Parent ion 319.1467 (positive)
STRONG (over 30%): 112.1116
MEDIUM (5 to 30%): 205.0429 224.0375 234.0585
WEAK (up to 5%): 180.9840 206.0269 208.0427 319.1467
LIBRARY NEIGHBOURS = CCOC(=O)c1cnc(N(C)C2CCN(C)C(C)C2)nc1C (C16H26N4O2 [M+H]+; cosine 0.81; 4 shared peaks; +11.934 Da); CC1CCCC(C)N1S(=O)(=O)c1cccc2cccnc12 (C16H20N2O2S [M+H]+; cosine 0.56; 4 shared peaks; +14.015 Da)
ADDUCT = [M+H]+
CANDIDATE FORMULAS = C19H23ClO2 (+2.4 ppm), C17H22N2O2S (-2.4 ppm), C18H23O3P (+3.0 ppm); 24 CHNOPSFCl formulas within 5 ppm
FORMULA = C17H22N2O2S
FRAGMENTS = 234.0585 C12H12NO2S+, 206.0269 C10H8NO2S+, 205.0429 C10H9N2OS+, 112.1116 C7H14N+
NEUTRAL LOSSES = C5H11N (piperidine) to 234.0585
SMILES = c12ncccc1cccc2S(=O)(=O)CC(C)N1CCCCC1
INSTRUMENT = Orbitrap ID-X
COLLISION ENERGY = NCE 30
